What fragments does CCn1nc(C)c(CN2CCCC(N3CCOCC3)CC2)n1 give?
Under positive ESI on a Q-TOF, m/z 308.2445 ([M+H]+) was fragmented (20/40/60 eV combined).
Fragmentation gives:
96.056   12, 124.088   51, 221.177   100, 308.245   7.
Collision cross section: 169.7
